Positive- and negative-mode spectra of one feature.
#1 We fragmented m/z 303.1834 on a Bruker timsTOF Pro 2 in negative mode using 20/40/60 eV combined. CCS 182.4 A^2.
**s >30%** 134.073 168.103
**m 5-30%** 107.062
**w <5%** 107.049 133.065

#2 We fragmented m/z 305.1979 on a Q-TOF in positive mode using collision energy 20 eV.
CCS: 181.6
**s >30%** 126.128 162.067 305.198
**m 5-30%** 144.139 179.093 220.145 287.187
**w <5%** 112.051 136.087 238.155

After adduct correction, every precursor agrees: 304.1907 from 303.1834 as [M-H]-, 304.1906 from 305.1979 as [M+H]+.
What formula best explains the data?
C16H24N4O2
Which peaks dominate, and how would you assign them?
from the [M-H]- precursor, 168.103 C9H14NO2-, 134.073 C7H8N3-, 133.065 C9H9O-, 107.062 C6H7N2-
Candidate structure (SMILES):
O=C(NCC1(O)CCCCCC1)Nc1cnc(C2CC2)nc1
